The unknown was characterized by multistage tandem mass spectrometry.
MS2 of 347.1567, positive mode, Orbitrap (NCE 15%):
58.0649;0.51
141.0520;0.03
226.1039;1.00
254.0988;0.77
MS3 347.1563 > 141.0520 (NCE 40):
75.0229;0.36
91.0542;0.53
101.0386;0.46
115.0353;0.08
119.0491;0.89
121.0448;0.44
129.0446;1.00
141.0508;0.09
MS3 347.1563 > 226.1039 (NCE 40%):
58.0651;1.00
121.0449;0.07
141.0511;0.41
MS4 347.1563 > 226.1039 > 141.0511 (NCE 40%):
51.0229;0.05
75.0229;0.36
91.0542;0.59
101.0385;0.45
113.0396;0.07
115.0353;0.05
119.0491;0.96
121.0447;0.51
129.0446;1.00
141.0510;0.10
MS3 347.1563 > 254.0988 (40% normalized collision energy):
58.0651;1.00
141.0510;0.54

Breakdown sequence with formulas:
C19H21F2N2O2+ -(C11H14N2O2)-> C8H7F2+
C19H21F2N2O2+ -(C7H7NO)-> C12H14F2NO+ -(C4H7NO)-> C8H7F2+
C19H21F2N2O2+ -(C6H7N)-> C13H14F2NO2+
Question: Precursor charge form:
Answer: [M+H]+
Question: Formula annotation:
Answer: C19H20F2N2O2
Question: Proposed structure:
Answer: CC(C(=O)NC(C)(C)C(=O)Nc1ccccc1)c1c(F)cccc1F
